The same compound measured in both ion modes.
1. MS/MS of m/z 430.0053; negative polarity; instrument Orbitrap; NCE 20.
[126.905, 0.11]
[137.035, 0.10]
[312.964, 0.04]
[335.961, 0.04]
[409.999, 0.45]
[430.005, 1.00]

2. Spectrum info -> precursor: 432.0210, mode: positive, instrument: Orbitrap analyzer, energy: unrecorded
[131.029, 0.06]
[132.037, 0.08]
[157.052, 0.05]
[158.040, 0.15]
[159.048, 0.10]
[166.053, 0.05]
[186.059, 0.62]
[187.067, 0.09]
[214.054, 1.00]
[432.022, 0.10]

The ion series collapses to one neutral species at 431.0126 from 430.0053 as [M-H]-; 431.0137 from 432.0210 as [M+H]+.
1. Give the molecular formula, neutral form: C15H15FIN3O3
2. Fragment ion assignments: from the [M+H]+ precursor, 214.054 C12H7FN2O+, 187.067 C11H8FN2+, 186.059 C11H7FN2+, 166.053 C11H6N2+
3. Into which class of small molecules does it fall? Pyridinecarboxylic acids and derivatives
4. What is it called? Pimasertib
5. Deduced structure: O=C(NCC(O)CO)c1ccncc1Nc1ccc(I)cc1F
